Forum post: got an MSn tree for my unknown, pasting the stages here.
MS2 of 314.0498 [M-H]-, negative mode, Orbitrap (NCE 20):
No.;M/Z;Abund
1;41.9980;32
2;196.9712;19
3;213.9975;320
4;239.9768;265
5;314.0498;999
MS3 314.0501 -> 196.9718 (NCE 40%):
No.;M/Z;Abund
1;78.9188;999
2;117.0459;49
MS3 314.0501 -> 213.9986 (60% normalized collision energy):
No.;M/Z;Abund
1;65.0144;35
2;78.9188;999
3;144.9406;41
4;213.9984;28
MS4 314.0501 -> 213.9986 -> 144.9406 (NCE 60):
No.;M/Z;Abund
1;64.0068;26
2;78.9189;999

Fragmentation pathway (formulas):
C12H17BrN3O2- -(C5H11NO2)-> C7H6BrN2-
C12H17BrN3O2- -(C5H8O2)-> C7H9BrN3- -(C4H7N)-> C3H2BrN2-
Question: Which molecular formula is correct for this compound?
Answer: C12H18BrN3O2
Question: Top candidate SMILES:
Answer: CC(C)(C)OC(=O)N1CCCC1c1ncc(Br)[nH]1
